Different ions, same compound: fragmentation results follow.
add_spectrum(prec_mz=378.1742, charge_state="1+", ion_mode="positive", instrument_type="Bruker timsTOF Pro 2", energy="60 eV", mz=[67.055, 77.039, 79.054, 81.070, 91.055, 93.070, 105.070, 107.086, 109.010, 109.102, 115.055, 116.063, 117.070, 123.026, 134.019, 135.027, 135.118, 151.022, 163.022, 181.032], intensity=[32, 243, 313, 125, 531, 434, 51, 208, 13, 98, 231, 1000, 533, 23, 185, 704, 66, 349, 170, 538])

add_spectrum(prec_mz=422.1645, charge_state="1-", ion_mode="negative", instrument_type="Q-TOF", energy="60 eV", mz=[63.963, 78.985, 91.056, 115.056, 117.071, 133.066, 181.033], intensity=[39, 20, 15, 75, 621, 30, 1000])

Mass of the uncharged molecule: 377.1669 from 378.1742 as [M+H]+, 377.1663 from 422.1645 as [M+HCOO]-.
{"formula": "C20H27NO4S", "fragments": "from the [M+H]+ precursor, 181.032 C9H9O2S+, 135.027 C8H7S+, 117.070 C9H9+, 116.063 C9H8+, 91.055 C7H7+", "name": "N-{1-oxaspiro[5.5]undecan-4-yl}-1,1-dioxo-3,4-dihydro-2H-1lambda6-benzothiopyran-4-carboxamide", "smiles": "O=C(NC1CCOC2(CCCCC2)C1)C1CCS(=O)(=O)c2ccccc21"}
